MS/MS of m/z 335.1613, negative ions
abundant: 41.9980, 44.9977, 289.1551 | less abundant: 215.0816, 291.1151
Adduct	[M+HCOO]-
Candidate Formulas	C16H22N2O3 (+0.2 ppm), C9H22N8OS (-2.2 ppm), C11H23ClN6O (+3.1 ppm), C13H23FN2O4 (-3.8 ppm), C11H22F4N2O2 (+4.7 ppm); 7 CHNOPSFCl formulas within 5 ppm
Formula	C16H22N2O3
Fragments	289.1551 C16H21N2O3-; 44.9977 CHO2-; 41.9980 CNO-
Smiles	CC(C)(C)OC(=O)NC(CO)Cc1c[nH]c2ccccc12
Name	Boc-d-tryptophanol
Instrument	Orbitrap ID-X
Collision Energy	NCE 15/20/60 merged
